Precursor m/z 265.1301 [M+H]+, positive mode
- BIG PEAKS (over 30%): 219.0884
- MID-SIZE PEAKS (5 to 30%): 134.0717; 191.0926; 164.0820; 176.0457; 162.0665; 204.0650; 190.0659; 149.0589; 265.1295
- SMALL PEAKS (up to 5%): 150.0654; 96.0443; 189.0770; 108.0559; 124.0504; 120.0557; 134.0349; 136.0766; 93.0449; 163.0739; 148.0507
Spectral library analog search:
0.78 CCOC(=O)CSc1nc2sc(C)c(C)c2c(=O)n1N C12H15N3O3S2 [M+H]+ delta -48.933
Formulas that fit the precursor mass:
C12H16N4O3 (+2.2 ppm), C10H21N2O4P (-4.1 ppm), C12H16F4N2 (-8.1 ppm); 12 CHNOPSFCl formulas within 10 ppm
Q: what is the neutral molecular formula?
C12H16N4O3
Identity:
(2R,3S)-2-methyl-3-(3-methyl-1,2,4-oxadiazol-5-yl)-4-[(1,2-oxazol-3-yl)methyl]morpholine
Propose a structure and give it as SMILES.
Cc1noc(C2C(C)OCCN2Cc2ccon2)n1
Instrument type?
Bruker timsTOF Pro 2
Collision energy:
20/40/60 eV combined
Collision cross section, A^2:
158.7
